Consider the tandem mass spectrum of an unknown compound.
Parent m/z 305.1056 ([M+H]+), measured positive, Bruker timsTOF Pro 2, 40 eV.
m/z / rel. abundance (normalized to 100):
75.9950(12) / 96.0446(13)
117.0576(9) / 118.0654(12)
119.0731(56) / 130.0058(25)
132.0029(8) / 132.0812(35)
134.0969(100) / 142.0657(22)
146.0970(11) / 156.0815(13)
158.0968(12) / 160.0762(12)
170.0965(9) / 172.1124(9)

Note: [M+H]+ assumed; M = 305.1056 - 1.0073 = 304.0983 Da.
Elemental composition C16H17ClN2O2 (+1.5 ppm, RDBE 9), picked from 55 formulas within 10 ppm.
Sub-formulas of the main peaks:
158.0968 C11H12N+, loss of C5H6ClNO2
156.0815 C11H10N+, loss of C5H8ClNO2
142.0657 C10H8N+, loss of C6H10ClNO2
134.0969 C9H12N+, loss of C7H6ClNO2
132.0812 C9H10N+, loss of C7H8ClNO2
130.0058 C5H5ClNO+, loss of C11H13NO
119.0731 C8H9N+, loss of C8H9ClNO2
118.0654 C8H8N+, loss of C8H10ClNO2
96.0446 C5H6NO+, loss of C11H12ClNO
Cleaved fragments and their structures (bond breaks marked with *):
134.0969 *N1CCc2cccc(C)c21
132.0812 *N1CCc2cccc(C)c21
130.0058 *Cc1c(C)noc1Cl
119.0731 *c1cccc2c1N(*)CC2
Thus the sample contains 3-(5-chloro-3-methyl-1,2-oxazol-4-yl)-1-(7-methyl-2,3-dihydro-1H-indol-1-yl)propan-1-one (C16H17ClN2O2), drawn as Cc1cccc2c1N(C(=O)CCc1c(C)noc1Cl)CC2.
